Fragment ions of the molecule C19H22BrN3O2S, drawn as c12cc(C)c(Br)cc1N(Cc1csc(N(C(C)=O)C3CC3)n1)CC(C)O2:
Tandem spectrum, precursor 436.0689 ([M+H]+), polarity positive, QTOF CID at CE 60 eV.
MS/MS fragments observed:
mass/charge|Rel. Int.
100.0218|18
113.0296|13
119.0605|24
120.0686|100
126.0382|11
128.0167|36
153.0487|33
200.1091|8
CCS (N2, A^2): 188.8
